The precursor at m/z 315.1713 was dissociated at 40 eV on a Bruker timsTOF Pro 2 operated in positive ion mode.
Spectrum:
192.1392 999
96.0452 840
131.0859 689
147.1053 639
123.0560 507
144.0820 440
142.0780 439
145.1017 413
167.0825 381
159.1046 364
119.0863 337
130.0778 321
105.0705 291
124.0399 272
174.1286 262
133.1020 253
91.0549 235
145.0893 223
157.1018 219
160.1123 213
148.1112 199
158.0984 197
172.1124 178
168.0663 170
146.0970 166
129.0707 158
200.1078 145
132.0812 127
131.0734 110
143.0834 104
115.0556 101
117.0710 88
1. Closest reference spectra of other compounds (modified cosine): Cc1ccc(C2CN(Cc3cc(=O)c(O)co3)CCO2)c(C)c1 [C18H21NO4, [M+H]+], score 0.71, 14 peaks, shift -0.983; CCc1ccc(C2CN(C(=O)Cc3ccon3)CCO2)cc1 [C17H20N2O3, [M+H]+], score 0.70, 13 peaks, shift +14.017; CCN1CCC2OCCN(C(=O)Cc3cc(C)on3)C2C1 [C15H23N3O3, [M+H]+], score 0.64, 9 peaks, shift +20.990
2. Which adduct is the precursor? [M+H]+
3. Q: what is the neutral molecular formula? C18H22N2O3
4. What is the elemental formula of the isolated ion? C18H23N2O3+
5. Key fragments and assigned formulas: 192.1392 C12H18NO+, 131.0859 C10H11+, 96.0452 C5H6NO+
6. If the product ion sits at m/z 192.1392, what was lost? C6H5NO2
7. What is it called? 1-[2-(2,4-dimethylphenyl)morpholin-4-yl]-2-(5-methyl-1,2-oxazol-3-yl)ethan-1-one
8. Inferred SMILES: Cc1ccc(C2CN(C(=O)Cc3cc(C)on3)CCO2)c(C)c1
